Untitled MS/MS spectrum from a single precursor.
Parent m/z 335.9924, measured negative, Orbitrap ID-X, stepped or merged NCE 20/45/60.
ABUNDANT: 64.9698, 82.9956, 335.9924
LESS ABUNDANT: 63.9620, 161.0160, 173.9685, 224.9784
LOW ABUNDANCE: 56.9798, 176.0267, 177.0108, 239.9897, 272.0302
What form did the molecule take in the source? [M-H]-
If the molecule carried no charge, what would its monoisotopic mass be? 336.9998
Precursor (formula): C15H11ClNO2S2-
Give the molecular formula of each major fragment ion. 161.0160 C10H6Cl-; 82.9956 C4H3S-; 64.9698 HO2S-
Calculated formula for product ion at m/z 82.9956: C4H3S-
Anyone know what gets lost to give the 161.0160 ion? C5H5NO2S2
Which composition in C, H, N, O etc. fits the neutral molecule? C15H12ClNO2S2
Unsaturation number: 10
Functional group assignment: sulfonamide; benzene ring; thiophene; aryl chloride
Deduced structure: c1cccc2c(S(=O)(=O)NCc3cccs3)ccc(Cl)c12
